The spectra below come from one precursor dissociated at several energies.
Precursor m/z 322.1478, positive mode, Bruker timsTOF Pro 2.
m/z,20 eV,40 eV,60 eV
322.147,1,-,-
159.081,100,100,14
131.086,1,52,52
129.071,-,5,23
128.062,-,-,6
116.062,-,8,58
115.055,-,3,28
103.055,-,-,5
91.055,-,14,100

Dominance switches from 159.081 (C11H11O+) to 91.055 (C7H7+) across the collision energy range.
- Note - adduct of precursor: [M+H]+
- Top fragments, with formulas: 159.081 C11H11O+; 131.086 C10H11+; 129.071 C10H9+; 116.062 C9H8+; 115.055 C9H7+; 91.055 C7H7+
- Neutral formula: C17H23NO3S
- Give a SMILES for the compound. Cc1ccc(C(=O)N(CCS(C)(=O)=O)C2CC2)c2c1CCC2
- Title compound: N-cyclopropyl-N-(2-methanesulfonylethyl)-7-methyl-2,3-dihydro-1H-indene-4-carboxamide
